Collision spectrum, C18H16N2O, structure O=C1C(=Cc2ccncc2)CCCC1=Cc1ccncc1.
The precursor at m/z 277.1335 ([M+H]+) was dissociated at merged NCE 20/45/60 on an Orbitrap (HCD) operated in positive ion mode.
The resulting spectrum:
79.042 5
80.049 9
93.057 13
118.065 4
130.065 6
156.081 12
184.076 4
185.084 4
221.108 4
247.123 13
249.139 27
277.133 100
